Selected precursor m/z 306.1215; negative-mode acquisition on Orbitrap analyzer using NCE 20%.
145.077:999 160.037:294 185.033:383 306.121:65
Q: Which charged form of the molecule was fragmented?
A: [M-H]-
Q: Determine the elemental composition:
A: C16H16F3N3
Q: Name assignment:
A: 1A-116
Q: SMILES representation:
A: C(N)(=Nc1ccccc1C(F)(F)F)Nc1cc(C)cc(C)c1
